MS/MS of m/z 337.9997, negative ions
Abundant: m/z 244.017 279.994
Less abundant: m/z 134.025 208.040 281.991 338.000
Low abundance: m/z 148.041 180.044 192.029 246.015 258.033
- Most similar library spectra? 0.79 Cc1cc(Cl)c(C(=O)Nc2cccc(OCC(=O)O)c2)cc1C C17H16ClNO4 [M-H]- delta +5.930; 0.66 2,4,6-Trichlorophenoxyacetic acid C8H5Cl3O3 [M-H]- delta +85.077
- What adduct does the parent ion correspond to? [M-H]-
- What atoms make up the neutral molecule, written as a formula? C15H11Cl2NO4
- What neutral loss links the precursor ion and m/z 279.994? C2H2O2
- What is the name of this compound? 2-[3-(2,3-dichlorobenzamido)phenoxy]acetic acid
- Compound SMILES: O=C(O)COc1cccc(NC(=O)c2cccc(Cl)c2Cl)c1
- Instrument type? Bruker timsTOF Pro 2
- Which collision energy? 20/40/60 eV combined
- CCS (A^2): 168.7
